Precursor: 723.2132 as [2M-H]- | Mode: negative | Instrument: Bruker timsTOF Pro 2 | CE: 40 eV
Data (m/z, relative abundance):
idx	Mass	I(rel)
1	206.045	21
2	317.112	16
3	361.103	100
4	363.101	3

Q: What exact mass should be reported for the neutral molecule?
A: 362.1100
Q: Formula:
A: C18H19FN2O3S
Q: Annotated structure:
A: Cc1nc(Cc2ccc(F)cc2)sc1C(=O)N1CCCC(C(=O)O)C1
Q: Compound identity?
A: 1-{2-[(4-fluorophenyl)methyl]-4-methyl-1,3-thiazole-5-carbonyl}piperidine-3-carboxylic acid
